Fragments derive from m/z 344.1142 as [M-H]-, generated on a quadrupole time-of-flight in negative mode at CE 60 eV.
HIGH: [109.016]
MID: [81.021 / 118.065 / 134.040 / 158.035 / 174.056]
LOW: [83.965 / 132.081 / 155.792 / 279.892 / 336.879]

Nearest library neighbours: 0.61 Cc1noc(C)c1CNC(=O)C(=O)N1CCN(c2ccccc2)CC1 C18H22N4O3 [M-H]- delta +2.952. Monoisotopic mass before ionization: 345.1212. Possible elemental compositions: C18H19NO6 (+0.7 ppm), C16H21F2NO3S (+1.3 ppm), C13H19F4NO5 (+4.5 ppm), C13H28ClNO3S2 (+4.5 ppm); 67 CHNOPSFCl formulas within 10 ppm. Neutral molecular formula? C18H19NO6. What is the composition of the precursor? C18H18NO6-. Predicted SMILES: CCOc1cc2c(cc1CNC(=O)c1ccc(C(=O)O)o1)OC(C)C2.
